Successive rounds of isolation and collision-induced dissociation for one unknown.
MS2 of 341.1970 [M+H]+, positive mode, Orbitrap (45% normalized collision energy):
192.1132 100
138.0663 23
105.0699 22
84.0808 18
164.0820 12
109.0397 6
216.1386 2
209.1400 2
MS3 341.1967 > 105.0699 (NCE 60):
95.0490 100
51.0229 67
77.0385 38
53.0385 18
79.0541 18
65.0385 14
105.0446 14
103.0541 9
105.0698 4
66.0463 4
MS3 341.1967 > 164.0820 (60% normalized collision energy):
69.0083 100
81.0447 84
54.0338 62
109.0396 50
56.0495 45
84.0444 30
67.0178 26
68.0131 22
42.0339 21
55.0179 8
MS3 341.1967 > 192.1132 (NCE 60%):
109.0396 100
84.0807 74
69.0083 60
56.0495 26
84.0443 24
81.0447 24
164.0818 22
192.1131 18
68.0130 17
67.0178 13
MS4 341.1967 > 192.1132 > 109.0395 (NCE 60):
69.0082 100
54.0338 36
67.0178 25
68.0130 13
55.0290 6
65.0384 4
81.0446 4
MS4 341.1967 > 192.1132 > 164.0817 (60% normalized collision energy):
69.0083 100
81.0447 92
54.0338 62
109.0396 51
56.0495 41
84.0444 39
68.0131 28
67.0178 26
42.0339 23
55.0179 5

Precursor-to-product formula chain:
C19H25N4O2+ -(C11H16N4O2)-> C8H9+
C19H25N4O2+ -(C11H15NO)-> C8H10N3O+
C19H25N4O2+ -(C9H11NO)-> C10H14N3O+ -(C5H9N)-> C5H5N2O+
C19H25N4O2+ -(C9H11NO)-> C10H14N3O+ -(C2H4)-> C8H10N3O+
Best-fit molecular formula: C19H24N4O2. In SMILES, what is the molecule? Cc1ccc(CC(=O)NC2CCCN(c3nc(C)cc(=O)[nH]3)C2)cc1.
